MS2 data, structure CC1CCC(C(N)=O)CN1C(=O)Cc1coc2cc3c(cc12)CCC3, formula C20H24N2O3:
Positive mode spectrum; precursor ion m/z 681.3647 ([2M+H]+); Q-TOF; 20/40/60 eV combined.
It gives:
abundant [>30%] at m/z 341.1854.
less abundant [5-30%] at m/z 126.0917,143.1183,171.0799,199.0747.
